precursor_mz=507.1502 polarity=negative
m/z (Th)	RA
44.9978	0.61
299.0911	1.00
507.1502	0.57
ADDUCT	[M+HCOO]-
CANDIDATE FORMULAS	C23H26O10 (-1.3 ppm), C16H23FN6O9 (+2.0 ppm), C16H26N6O8S (-2.8 ppm), C15H18F4N10O3 (+4.4 ppm); 157 CHNOPSFCl formulas within 5 ppm
FORMULA	C23H26O10
FRAGMENTS	299.0911 C17H15O5-; 44.9978 CHO2-
CLASS	Furanoisoflavonoids
NP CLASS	Shikimates and Phenylpropanoids; Isoflavonoids; Pterocarpan
SMILES	COc1ccc2c(c1OC)OC1c3ccc(OC4OC(CO)C(O)C(O)C4O)cc3OCC21
NAME	Methylnissolin-3-O-glucoside
INSTRUMENT	Orbitrap ID-X
COLLISION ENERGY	NCE 15%
